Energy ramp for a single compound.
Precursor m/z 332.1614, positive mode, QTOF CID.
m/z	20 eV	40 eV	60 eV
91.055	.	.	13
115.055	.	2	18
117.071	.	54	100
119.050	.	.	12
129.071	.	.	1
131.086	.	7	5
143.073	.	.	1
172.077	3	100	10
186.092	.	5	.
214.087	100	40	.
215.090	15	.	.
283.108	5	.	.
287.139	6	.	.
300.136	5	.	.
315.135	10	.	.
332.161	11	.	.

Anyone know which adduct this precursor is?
[M+H]+
What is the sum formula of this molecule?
C17H21N3O4
SMILES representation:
COCC(NC(=O)CCc1ncc(-c2ccc(C)cc2)o1)C(N)=O
